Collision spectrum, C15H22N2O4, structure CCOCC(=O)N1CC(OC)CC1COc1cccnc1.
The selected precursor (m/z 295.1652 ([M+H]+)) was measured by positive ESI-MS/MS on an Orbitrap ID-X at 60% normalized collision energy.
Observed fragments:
200.1282 59
159.0888 7
142.0860 10
140.0705 20
128.1067 7
126.0911 15
114.0911 7
110.0961 13
98.0597 6
97.0645 11
96.0805 10
94.0648 100
86.0597 32
82.0648 45
80.0491 12
71.0488 8
67.0539 20
59.0489 64
55.0540 7
41.0384 8
